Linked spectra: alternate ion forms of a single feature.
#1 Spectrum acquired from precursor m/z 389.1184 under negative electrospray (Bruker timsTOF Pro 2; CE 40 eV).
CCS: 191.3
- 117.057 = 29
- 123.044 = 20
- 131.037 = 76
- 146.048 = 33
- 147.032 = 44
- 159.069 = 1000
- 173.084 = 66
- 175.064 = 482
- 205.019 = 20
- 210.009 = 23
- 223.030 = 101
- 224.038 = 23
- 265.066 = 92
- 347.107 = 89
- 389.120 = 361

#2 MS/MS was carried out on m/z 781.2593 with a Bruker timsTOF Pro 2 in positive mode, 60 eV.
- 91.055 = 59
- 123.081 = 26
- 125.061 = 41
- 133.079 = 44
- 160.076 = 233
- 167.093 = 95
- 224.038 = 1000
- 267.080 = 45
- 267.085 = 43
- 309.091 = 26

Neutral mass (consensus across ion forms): 390.1257 from 389.1184 as [M-H]-, 390.1260 from 781.2593 as [2M+H]+
{"formula": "C19H22N2O5S", "fragments": "from the [2M+H]+ precursor, 267.080 C12H15N2O3S+, 224.038 C10H10NO3S+, 160.076 C10H10NO+, 125.061 C7H9O2+, 91.055 C7H7+", "smiles": "Cc1ccc(C2COCCN2S(=O)(=O)c2ccc3c(c2)CCCC(=O)N3)o1"}
